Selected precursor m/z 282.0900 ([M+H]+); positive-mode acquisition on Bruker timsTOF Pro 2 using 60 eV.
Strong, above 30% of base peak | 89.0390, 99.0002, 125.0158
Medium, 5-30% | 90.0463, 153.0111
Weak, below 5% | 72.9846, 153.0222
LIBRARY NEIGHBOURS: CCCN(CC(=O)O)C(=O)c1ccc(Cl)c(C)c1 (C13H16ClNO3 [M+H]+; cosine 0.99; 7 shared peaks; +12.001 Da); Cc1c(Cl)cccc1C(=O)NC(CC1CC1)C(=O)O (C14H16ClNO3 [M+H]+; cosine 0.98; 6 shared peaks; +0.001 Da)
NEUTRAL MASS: 281.0819
CANDIDATE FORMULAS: C12H15N3O3S (-2.5 ppm), C14H16ClNO3 (+3.0 ppm), C10H14F3N3OS (+6.2 ppm), C17H12FNO2 (-8.8 ppm), C15H11N3O3 (+9.5 ppm); 34 CHNOPSFCl formulas within 10 ppm
FORMULA: C14H16ClNO3
SMILES: COC(=O)CN(C(=O)c1ccc(Cl)c(C)c1)C1CC1
